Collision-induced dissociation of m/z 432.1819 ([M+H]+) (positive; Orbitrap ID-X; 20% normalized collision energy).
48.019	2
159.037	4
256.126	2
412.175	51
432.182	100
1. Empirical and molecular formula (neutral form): C19H22F5N5O
2. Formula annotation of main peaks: 412.175 C19H22F4N5O+; 159.037 C6H5F2N2O+
3. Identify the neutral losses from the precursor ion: FH (hydrogen fluoride) to 412.175
4. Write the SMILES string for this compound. CN(CC1CCN(C(=O)c2cn(C)nc2C(F)F)CC1)c1cc(C(F)(F)F)ccn1
